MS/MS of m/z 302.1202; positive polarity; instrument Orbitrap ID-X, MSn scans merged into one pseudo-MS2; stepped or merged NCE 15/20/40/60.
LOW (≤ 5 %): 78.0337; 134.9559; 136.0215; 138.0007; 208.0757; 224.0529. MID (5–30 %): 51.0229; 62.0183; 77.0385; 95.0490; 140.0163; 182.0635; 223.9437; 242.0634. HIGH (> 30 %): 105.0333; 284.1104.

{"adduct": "[M+H]+", "formula": "C17H19NO2S", "fragments": "284.1104 C17H18NOS+, 242.0634 C14H12NOS+, 182.0635 C9H12NOS+, 140.0163 C6H6NOS+, 138.0007 C6H4NOS+, 105.0333 C7H5O+, 77.0385 C6H5+", "diagnostic_ions": "105.0333 = benzoyl, 77.0385 = phenyl", "smiles": "CC(C)n1cccc(C(O)CC(=O)c2ccccc2)c1=S"}
